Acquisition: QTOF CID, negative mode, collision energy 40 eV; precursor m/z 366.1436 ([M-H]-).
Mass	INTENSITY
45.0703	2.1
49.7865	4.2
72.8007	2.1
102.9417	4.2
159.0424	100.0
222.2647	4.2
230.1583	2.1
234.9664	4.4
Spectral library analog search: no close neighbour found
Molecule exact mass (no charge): 367.1508
Formula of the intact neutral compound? C18H20F3N3O2
Which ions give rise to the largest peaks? 159.0424 C8H6F3-
functional_groups: amide; alcohol; benzene ring; pyrazole; trifluoromethyl
Assigned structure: Cc1ccc(C(=O)NC2CC(Cn3cccn3)CC2O)cc1C(F)(F)F
